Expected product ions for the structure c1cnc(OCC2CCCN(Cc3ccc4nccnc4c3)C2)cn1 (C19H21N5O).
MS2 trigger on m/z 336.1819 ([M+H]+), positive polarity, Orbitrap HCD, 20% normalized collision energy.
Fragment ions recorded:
big peaks, above 30% of base peak: [336.182, 240.150]
mid-size peaks, 5-30%: [143.060, 186.103]
